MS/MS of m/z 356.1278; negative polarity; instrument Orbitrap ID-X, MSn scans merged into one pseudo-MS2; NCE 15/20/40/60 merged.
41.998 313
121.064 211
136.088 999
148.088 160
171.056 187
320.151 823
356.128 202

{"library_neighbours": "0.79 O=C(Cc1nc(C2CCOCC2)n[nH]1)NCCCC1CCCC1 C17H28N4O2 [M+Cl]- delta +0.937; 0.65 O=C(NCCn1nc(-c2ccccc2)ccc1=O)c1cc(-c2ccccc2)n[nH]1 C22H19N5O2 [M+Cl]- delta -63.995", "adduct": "[M+Cl]-", "neutral_mass": "321.1590", "formula": "C18H19N5O", "precursor_ion": "C18H19ClN5O-", "fragments": "320.151 C18H18N5O-; 136.088 C7H10N3-; 41.998 CNO-", "diagnostic_ions": "41.998 = cyanate", "smiles": "Cc1nc(C2CCN(C(=O)c3ccc4ncccc4c3)CC2)n[nH]1", "name": "6-[4-(5-METHYL-4H-1,2,4-TRIAZOL-3-YL)PIPERIDINE-1-CARBONYL]QUINOLINE"}
